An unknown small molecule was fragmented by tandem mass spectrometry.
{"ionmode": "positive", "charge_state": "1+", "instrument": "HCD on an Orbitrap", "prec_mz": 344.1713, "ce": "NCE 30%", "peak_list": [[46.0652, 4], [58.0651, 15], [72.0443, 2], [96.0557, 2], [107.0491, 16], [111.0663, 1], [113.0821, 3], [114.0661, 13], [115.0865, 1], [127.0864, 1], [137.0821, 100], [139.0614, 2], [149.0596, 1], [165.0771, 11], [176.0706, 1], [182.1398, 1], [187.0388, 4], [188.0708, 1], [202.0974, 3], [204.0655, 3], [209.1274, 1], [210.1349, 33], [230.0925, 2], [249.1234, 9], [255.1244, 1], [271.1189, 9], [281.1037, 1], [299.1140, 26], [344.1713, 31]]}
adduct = [M+H]+
neutral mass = 343.1644
precursor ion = C17H22N5O3+
fragments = 299.1140 C15H15N4O3+, 210.1349 C9H16N5O+, 137.0821 C6H9N4+
neutral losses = C2H7N (dimethylamine or ethylamine) to 299.1140
formula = C17H21N5O3
rdbe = 10
groups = amide, phenol, benzene ring
smiles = Cc1nnc2n1CC(C(=O)N(C)C)N(C(=O)Cc1cccc(O)c1)C2
